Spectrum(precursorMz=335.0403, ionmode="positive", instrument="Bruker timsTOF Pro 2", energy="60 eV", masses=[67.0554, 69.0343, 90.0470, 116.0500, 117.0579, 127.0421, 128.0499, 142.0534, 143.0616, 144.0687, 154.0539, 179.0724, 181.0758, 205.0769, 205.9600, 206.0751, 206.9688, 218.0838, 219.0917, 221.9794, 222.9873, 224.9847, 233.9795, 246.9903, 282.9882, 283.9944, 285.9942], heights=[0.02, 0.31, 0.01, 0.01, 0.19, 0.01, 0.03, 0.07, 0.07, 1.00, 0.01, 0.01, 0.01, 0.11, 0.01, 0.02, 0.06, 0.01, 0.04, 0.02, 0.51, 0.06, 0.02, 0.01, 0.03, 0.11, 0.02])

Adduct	[M+H]+
Formula	C15H15BrN2O2
Fragments	222.9873 C9H8BrN2+, 144.0687 C9H8N2+, 69.0343 C4H5O+
Groups	amide, benzene ring, pyridine, aryl bromide
Smiles	O=C(CC1CCOC1)Nc1ccc(Br)c2cccnc12
